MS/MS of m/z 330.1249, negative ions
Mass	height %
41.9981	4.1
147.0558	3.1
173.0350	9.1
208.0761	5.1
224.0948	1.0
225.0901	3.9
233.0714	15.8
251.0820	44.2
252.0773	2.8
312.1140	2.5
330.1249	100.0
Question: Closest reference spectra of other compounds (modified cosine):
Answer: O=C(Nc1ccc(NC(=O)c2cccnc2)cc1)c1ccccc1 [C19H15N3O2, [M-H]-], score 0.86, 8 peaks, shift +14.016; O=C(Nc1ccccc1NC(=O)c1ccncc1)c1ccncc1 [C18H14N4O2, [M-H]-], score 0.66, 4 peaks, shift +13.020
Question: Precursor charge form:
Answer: [M-H]-
Question: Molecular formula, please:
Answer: C20H17N3O2
Question: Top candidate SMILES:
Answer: n1ccc(C(=O)Nc2ccc(NC(=O)c3ccccc3)c(C)c2)cc1
Question: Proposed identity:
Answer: N-[4-(benzoylamino)-3-methylphenyl]isonicotinamide
Question: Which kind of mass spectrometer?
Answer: Orbitrap ID-X
Question: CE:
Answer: NCE 20/45/60 merged
